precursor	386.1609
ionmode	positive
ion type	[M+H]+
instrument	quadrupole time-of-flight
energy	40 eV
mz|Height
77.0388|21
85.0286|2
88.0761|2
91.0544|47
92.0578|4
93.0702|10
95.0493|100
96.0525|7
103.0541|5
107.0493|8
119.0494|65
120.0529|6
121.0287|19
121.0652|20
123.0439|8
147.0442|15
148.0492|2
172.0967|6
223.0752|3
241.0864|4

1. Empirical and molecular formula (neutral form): C21H23NO6
2. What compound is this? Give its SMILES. O=C(O)CC1CN(C(=O)c2ccccc2OCCOc2ccccc2)CCO1
